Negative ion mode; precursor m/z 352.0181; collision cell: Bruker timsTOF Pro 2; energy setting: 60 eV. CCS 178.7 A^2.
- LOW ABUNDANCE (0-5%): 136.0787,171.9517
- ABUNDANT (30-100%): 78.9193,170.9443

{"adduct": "[M-H]-", "formula": "C15H16BrNO4", "smiles": "O=C(NCC(Oc1ccc(Br)cc1)C(=O)O)C1CC=CC1"}
